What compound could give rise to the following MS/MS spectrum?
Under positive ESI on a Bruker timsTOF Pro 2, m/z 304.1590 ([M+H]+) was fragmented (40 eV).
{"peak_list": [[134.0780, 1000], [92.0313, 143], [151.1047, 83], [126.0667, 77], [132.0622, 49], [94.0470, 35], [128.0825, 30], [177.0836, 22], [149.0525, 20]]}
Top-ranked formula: C12H19F2N5O2. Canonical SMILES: COc1nn(C)cc1NC(=O)NC1CCN(CC(F)F)C1.
